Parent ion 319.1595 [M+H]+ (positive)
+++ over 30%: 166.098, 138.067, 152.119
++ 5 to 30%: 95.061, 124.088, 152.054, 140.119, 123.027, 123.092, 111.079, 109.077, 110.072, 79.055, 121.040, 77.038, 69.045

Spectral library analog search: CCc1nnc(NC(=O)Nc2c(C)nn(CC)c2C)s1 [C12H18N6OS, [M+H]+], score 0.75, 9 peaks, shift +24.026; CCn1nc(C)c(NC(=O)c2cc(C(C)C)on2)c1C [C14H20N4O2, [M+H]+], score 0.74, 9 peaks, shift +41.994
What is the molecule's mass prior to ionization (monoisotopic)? 318.1514
Give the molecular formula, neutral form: C16H22N4OS
What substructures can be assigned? amide, tertiary amine, thiophene, pyrazole
Structural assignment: CCn1nc(C)c(NC(=O)CN2CCc3sccc3C2)c1C
MS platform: Bruker timsTOF Pro 2
Which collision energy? 60 eV
Collision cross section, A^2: 178.8
